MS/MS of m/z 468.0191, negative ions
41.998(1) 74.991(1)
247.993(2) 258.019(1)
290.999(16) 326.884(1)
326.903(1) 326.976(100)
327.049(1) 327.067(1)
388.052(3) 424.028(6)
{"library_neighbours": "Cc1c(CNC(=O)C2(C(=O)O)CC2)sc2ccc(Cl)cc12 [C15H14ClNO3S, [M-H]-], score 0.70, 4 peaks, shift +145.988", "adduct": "[M-H]-", "formula": "C19H17Cl2N3O5S", "fragments": "424.028 C18H16Cl2N3O3S-", "rdbe": "12", "class": "Amino acids, peptides, and analogues", "groups": "carboxylic acid; amide; lactam; thioether; benzene ring; aryl chloride", "smiles": "Cc1onc(-c2c(Cl)cccc2Cl)c1C(=O)NC1C(=O)N2C1SC(C)(C)C2C(=O)O", "name": "dicloxacillin", "instrument": "Orbitrap ID-X", "collision_energy": "NCE 15"}
